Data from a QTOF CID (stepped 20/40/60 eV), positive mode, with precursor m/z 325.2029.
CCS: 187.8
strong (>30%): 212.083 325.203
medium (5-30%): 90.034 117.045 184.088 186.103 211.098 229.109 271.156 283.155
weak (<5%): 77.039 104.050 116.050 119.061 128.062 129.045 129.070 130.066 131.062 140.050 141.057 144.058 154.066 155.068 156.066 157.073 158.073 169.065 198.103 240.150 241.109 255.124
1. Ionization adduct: [M+H]+
2. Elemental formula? C19H24N4O
3. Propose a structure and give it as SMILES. CC(C)N(C(=O)c1ccc(-c2nc(C3CC3)n[nH]2)cc1)C1CCC1
